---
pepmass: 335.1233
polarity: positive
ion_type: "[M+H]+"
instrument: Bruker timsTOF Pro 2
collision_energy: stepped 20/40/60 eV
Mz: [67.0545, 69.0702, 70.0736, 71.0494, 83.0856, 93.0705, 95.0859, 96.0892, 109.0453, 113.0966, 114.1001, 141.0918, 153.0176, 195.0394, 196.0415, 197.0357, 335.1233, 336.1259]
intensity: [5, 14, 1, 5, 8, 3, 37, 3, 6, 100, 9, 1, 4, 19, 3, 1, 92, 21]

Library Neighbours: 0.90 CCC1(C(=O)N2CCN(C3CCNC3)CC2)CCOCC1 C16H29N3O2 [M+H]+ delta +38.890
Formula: C17H19FN2O2S
Smiles: CCC1(C(=O)Nc2ncc(-c3cccc(F)c3)s2)CCOCC1
